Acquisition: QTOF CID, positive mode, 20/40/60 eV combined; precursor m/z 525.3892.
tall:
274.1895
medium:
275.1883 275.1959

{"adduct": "[2M+Na]+", "neutral_mass": "251.1998", "formula": "C14H25N3O", "precursor_ion": "C28H50N6NaO2+"}
